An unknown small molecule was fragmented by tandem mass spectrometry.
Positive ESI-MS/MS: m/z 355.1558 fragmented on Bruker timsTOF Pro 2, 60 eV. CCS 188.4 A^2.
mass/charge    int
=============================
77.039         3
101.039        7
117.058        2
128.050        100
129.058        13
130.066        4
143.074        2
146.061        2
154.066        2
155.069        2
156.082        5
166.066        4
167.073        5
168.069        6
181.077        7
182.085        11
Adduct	[M+H]+
Neutral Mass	354.1481
Precursor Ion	C22H19N4O+
Fragments	182.085 C12H10N2+, 181.077 C12H9N2+, 168.069 C11H8N2+, 129.058 C9H7N+, 128.050 C9H6N+
Diagnostic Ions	77.039 = phenyl
Formula	C22H18N4O
Rdbe	16
Groups	amide, benzene ring, pyridine, pyrazole
Smiles	O=C(c1nccc2ccccc12)N1CCc2c(cnn2-c2ccccc2)C1
Name	1-{1-phenyl-1H,4H,5H,6H,7H-pyrazolo[4,3-c]pyridine-5-carbonyl}isoquinoline
